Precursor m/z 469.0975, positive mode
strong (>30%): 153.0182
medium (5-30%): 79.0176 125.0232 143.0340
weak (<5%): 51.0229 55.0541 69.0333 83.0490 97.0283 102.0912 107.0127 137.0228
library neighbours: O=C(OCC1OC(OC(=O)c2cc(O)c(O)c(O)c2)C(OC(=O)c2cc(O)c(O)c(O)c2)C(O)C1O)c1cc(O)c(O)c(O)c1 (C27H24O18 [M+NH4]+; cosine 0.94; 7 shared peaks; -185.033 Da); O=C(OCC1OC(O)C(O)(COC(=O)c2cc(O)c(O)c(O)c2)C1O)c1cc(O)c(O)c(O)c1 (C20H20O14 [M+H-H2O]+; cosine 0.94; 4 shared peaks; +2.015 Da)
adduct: [M+H]+
formula: C20H20O13
fragments: 153.0182 C7H5O4+, 143.0340 C6H7O4+, 125.0232 C6H5O3+, 79.0176 C5H3O+
class: Benzenoids > Benzene and substituted derivatives > Benzoic acids and derivatives
np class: Shikimates and Phenylpropanoids > Phenolic acids (C6-C1)
smiles: O=C(OCC1OCC(OC(=O)c2cc(O)c(O)c(O)c2)C(O)C1O)c1cc(O)c(O)c(O)c1
name: Ginnalin a
instrument: Orbitrap ID-X
collision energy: NCE 60%
